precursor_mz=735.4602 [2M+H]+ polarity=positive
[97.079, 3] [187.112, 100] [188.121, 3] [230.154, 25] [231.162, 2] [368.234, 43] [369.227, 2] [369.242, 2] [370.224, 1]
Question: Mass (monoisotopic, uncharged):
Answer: 367.2260
Question: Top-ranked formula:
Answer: C22H29N3O2
Question: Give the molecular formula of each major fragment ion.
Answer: 368.234 C22H30N3O2+, 230.154 C15H20NO+, 187.112 C13H15O+
Question: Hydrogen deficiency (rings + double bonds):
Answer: 10
Question: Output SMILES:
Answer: c1cc(C(=O)N2CCOCC2c2c(C)n[nH]c2C)ccc1C1CCCCC1
Question: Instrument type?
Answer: Bruker timsTOF Pro 2
Question: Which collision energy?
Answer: 60 eV
Question: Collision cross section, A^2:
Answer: 285.2
